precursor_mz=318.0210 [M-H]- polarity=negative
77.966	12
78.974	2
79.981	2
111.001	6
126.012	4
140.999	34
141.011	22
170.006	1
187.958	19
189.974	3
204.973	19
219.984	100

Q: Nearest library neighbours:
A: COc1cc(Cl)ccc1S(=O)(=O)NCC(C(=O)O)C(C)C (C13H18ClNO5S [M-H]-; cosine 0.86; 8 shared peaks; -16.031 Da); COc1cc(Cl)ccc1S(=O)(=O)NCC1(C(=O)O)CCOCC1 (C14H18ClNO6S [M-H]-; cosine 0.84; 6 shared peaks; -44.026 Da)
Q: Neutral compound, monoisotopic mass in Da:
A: 319.0281
Q: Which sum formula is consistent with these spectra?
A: C12H14ClNO5S
Q: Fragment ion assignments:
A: 219.984 C7H7ClNO3S-; 204.973 C7H6ClO3S-; 187.958 C6H3ClNO2S-; 141.011 C7H6ClO-; 77.966 NO2S-
Q: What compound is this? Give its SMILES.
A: C=CCC(NS(=O)(=O)c1ccc(Cl)cc1OC)C(=O)O
Q: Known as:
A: 2-(4-chloro-2-methoxybenzenesulfonamido)pent-4-enoic acid
Q: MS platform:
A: Bruker timsTOF Pro 2
Q: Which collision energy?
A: 40 eV
Q: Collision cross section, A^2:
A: 166.5
